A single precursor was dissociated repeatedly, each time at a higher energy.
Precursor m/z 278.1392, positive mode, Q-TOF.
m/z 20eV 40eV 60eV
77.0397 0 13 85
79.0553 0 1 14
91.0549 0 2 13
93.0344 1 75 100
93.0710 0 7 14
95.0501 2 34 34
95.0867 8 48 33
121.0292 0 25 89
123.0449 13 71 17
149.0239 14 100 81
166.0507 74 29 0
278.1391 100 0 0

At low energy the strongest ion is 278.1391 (C15H20NO4+), but at high energy 93.0344 (C6H5O+) outgrows it.
Which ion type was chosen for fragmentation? [M+H]+
Best-fit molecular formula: C15H19NO4
Translate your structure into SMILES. O=C(NC1CCC(CO)CC1)c1ccc2c(c1)OCO2
So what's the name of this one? N-[(1r,4r)-4-(hydroxymethyl)cyclohexyl]-1,3-dioxaindane-5-carboxamide
